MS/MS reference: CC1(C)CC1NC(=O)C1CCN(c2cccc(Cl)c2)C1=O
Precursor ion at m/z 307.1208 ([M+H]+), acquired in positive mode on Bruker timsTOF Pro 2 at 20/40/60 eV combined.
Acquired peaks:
289.1114 148 C16H18ClN2O+
239.0589 516 C11H12ClN2O2+
222.0326 999 C11H9ClNO2+
221.0483 208 C11H10ClN2O+
194.0375 519 C10H9ClNO+
138.0110 176 C7H5ClN+
130.0655 148 C9H8N+
86.0967 267 C5H12N+
Ion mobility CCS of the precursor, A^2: 177.1
